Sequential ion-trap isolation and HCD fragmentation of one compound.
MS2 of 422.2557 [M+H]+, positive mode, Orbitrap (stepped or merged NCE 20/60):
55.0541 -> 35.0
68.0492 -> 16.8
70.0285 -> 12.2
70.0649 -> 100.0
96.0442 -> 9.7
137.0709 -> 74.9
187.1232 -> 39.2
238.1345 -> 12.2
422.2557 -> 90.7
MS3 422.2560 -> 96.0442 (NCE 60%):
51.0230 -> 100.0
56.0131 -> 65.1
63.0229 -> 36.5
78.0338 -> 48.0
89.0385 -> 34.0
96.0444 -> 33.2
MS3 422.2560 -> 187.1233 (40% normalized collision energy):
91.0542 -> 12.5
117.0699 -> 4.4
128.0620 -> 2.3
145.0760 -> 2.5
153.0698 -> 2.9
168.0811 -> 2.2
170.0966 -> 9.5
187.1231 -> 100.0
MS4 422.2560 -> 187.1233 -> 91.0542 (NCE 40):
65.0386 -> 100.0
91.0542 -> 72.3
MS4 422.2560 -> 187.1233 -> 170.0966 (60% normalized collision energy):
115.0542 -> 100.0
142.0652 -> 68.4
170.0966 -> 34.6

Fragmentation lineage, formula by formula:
C24H32N5O2+ -(C19H26N4O)-> C5H6NO+
Molecular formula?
C24H31N5O2
Molecular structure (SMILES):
O=C(NCC1CC1)c1cc(N2CCC(O)C2)nc(N2CCCC(c3ccccc3)C2)n1
